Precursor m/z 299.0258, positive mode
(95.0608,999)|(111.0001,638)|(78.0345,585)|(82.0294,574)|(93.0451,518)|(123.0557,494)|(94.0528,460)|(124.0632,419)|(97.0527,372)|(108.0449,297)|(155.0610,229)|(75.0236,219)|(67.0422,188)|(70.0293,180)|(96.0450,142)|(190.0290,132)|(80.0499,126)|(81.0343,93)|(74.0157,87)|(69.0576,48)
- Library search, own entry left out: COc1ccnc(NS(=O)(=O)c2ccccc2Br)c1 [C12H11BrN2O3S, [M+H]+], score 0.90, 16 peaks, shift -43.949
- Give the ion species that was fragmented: [M+H]+
- Deduce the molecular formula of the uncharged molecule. C12H11ClN2O3S
- Elemental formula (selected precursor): C12H12ClN2O3S+
- Detected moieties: methoxy; sulfonamide; benzene ring; pyridine; aryl chloride
- Proposed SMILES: COc1ccnc(NS(=O)(=O)c2ccc(Cl)cc2)c1
- Substance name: 4-chloro-N-(4-methoxypyridin-2-yl)benzene-1-sulfonamide
- MS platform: Bruker timsTOF Pro 2
- CE: 60 eV
- CCS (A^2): 164.9
